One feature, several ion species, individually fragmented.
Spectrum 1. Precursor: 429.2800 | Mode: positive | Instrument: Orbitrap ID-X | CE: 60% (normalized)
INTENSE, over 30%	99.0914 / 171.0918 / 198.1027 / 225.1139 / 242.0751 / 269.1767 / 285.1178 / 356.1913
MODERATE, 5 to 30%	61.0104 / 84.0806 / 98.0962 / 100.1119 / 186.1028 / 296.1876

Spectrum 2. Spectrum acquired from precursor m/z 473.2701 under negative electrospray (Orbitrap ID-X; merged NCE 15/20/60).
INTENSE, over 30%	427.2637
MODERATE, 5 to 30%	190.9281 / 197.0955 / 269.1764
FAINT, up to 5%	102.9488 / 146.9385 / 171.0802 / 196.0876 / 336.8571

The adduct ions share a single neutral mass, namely 428.2727 from 429.2800 as [M+H]+; 428.2719 from 473.2701 as [M+HCOO]-.
formula	C23H36N6S
fragments	from the [M+HCOO]- precursor, 427.2637 C23H35N6S-, 171.0802 C10H9N3-
smiles	CCN(CC)CCNC(=S)Nc1ccc2nc(N3CCN(CC)CC3)cc(C)c2c1
name	D-I03
